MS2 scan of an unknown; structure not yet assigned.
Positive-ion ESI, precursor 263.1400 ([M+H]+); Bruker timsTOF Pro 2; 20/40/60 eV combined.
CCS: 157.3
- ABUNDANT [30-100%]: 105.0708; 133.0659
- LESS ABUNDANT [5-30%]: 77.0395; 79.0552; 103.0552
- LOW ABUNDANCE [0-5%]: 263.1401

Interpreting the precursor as [M+H]+ gives M = 263.1400 - 1.0073, i.e. 262.1327 Da.
Accurate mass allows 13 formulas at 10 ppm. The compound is C14H18N2O3 (+3.7 ppm, 7 rings plus double bonds).
Peak-by-peak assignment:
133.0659 C9H9O+, loss of C5H10N2O2
105.0708 C8H9+, loss of C6H10N2O3
103.0552 C8H7+, loss of C6H12N2O3
77.0395 C6H5+, loss of C8H14N2O3; phenyl
Q: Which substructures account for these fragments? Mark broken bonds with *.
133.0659 *C(=O)c1c(C)cccc1C
105.0708 *c1c(C)cccc1C
103.0552 *c1c(C)cccc1C
The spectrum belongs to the C14H18N2O3 compound Cc1cccc(C)c1C(=O)N1CCC(O)(C(N)=O)C1.
